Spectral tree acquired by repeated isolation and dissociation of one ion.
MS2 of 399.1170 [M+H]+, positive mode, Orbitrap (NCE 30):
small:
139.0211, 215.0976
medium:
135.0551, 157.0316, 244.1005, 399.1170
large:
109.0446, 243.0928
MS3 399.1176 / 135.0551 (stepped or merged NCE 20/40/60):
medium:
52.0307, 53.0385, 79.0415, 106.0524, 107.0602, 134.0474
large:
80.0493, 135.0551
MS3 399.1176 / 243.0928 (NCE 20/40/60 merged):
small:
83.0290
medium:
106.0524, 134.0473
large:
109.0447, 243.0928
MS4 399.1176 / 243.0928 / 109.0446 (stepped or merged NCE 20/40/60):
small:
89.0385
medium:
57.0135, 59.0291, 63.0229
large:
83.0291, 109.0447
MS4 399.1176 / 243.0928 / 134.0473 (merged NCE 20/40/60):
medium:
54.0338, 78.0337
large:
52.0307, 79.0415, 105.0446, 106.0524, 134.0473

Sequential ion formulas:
C21H20FN2O3S+, minus C14H13FO2S gives C7H7N2O+
C21H20FN2O3S+, minus C7H8O2S gives C14H12FN2O+, minus C7H6N2O gives C7H6F+
C21H20FN2O3S+, minus C7H8O2S gives C14H12FN2O+, minus C7H6F gives C7H6N2O+
Determine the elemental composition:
C21H19FN2O3S
Substance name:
N'-{4-[(2-fluorobenzyl)oxy]benzylidene}-4-methylbenzenesulfonohydrazide
Proposed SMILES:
Cc1ccc(S(=O)(=O)NN=Cc2ccc(OCc3ccccc3F)cc2)cc1
